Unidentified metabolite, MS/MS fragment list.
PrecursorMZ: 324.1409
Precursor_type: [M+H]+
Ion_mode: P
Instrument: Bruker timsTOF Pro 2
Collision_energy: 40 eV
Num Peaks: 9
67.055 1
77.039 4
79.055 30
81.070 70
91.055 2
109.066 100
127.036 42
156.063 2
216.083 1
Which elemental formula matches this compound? C17H19F2NO3
Which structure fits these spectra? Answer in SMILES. C1CCC2C1C2C(=O)N(CCC(=O)O)Cc1ccc(F)c(F)c1
Which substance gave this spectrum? 3-(1-{bicyclo[3.1.0]hexan-6-yl}-N-[(3,4-difluorophenyl)methyl]formamido)propanoic acid
